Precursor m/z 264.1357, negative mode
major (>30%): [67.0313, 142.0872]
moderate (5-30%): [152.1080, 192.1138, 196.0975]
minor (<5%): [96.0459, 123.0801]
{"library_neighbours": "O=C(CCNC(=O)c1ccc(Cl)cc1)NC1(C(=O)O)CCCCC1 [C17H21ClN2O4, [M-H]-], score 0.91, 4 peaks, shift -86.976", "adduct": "[M-H]-", "candidate_formulas": "C13H19N3O3 (+1.3 ppm), C11H21F2N3S (+2.1 ppm), C11H24NO4P (-5.0 ppm), C13H19F4N (-9.0 ppm); 10 CHNOPSFCl formulas within 10 ppm", "formula": "C13H19N3O3", "fragments": "196.0975 C10H14NO3-; 192.1138 C10H14N3O-; 152.1080 C9H14NO-; 142.0872 C7H12NO2-; 67.0313 C3H3N2-", "smiles": "CC1CC(C(=O)O)CCN1C(=O)CCn1cccn1", "instrument": "Bruker timsTOF Pro 2", "collision_energy": "40 eV"}
